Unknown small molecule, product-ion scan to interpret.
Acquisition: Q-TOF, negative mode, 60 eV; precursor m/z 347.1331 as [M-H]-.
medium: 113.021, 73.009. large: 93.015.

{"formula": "C17H18F2N4O2", "smiles": "CN1C(=O)CCC(NC(=O)c2c(F)cccc2F)C1c1ccnn1C"}
